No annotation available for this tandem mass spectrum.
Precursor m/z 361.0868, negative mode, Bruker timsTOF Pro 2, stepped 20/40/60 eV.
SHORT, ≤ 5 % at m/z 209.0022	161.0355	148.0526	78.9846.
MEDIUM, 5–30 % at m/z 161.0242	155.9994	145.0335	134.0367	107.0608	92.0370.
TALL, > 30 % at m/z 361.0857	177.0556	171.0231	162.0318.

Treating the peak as [M-H]- leaves a neutral of 361.0868 + 1.0073 = 362.0941 Da.
Formula: C17H18N2O5S, +1.2 ppm, RDBE 10 (one of 125 candidates at 10 ppm).
Fragment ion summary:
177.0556 C10H9O3-, loss of C7H8N2O2S
171.0231 C6H7N2O2S-, loss of C11H10O3
161.0355 C8H5N2O2-, loss of C9H12O3S
134.0367 C8H6O2-, loss of C9H11N2O3S
107.0608 C6H7N2-, loss of C11H10O5S
Substructure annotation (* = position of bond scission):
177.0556 *Oc1ccc2c(c1)CC(C(*)=O)CO2
171.0231 *Nc1cc(S(C)(=O)=O)ccn1
What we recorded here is N-(4-methanesulfonylpyridin-2-yl)-6-methoxy-3,4-dihydro-2H-1-benzopyran-3-carboxamide, with formula C17H18N2O5S and SMILES COc1ccc2c(c1)CC(C(=O)Nc1cc(S(C)(=O)=O)ccn1)CO2.
